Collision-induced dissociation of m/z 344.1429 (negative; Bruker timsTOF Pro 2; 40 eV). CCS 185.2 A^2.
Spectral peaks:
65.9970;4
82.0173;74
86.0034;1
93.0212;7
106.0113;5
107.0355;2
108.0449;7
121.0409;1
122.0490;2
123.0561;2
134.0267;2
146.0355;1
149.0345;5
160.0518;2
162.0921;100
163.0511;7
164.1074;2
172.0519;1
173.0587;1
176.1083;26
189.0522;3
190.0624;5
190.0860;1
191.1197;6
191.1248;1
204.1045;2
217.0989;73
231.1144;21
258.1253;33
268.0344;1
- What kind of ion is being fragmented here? [M+HCOO]-
- What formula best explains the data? C14H19F2N3O2
- Any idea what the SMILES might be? O=C(NCc1ccnc(OC2CCCC2)c1)NCC(F)F
